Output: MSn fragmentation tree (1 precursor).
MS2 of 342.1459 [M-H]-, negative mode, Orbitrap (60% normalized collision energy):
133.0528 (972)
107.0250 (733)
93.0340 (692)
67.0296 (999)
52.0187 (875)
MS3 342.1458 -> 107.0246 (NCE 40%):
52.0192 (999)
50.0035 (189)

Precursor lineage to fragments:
C18H20N3O4- -(C13H17NO3)-> C5H3N2O-
formula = C18H21N3O4
smiles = CCOc1ccc(C2CCCN2C(=O)Cn2ccc(C(=O)O)n2)cc1
